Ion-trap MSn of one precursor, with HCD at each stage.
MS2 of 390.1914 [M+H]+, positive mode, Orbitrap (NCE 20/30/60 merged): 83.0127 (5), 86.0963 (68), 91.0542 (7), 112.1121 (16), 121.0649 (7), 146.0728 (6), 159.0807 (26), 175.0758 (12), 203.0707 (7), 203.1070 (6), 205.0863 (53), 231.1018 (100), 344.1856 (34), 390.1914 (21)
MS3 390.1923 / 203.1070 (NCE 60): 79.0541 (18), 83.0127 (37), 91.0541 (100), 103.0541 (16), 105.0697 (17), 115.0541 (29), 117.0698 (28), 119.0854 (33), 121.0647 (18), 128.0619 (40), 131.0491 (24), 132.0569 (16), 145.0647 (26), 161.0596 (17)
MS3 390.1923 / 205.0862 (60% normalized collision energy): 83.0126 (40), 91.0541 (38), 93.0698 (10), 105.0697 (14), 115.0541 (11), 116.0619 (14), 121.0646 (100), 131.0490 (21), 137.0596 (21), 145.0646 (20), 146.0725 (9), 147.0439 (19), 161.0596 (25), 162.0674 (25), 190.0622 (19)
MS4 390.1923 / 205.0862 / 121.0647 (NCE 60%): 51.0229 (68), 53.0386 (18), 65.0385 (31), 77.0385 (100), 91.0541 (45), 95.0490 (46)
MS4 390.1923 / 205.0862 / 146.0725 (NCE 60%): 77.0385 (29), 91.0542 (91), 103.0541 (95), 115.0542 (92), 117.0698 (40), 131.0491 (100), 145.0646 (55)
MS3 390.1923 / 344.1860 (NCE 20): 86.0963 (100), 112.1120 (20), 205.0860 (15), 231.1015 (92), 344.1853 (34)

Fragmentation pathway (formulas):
C21H28NO6+, minus C8H13NO4 gives C13H15O2+
C21H28NO6+, minus C9H15NO3 gives C12H13O3+, minus C4H4O2 gives C8H9O+
C21H28NO6+, minus C9H15NO3 gives C12H13O3+, minus C2H3O2 gives C10H10O+
C21H28NO6+, minus CH2O2 gives C20H26NO4+
- Candidate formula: C21H27NO6
- SMILES: CCc1cc(=O)oc2c(C)c(OC(C)C(=O)NC(CC(C)C)C(=O)O)ccc12
- Compound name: EiM07-16861
